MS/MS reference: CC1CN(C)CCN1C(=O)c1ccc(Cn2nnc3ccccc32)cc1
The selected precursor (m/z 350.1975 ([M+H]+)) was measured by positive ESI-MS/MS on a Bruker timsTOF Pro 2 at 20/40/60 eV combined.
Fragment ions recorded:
#m/z,intensidad [%],asignación
77.039,9,C6H5+
84.081,9,C5H10N+
89.039,16,C7H5+
90.047,64,C7H6+
105.034,11,C7H5O+
112.100,10,C6H12N2+
113.108,32,C6H13N2+
118.042,56,C6H4N3+
152.063,9,
153.063,9,
162.092,13,C10H12NO+
178.066,14,
179.074,96,
231.150,83,C14H19N2O+
236.083,100,C14H10N3O+
350.198,84,C20H24N5O+
CCS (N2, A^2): 196.8
